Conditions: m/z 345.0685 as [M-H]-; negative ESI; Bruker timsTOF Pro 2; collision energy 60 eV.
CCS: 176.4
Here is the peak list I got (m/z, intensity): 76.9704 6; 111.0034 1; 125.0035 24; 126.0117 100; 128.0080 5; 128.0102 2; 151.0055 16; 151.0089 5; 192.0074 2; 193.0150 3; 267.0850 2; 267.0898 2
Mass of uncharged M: 346.0754
Looking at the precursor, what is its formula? C14H18ClN2O4S-
Single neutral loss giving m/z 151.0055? C7H14O4S
Which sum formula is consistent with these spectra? C14H19ClN2O4S
Detected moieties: amide, aniline nitrogen, sulfonamide, benzene ring, aryl chloride
SMILES: CC(NC(=O)c1cc(Cl)ccc1NS(C)(=O)=O)C1CCCO1
Assigned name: 5-chloro-2-methanesulfonamido-N-[1-(oxolan-2-yl)ethyl]benzamide
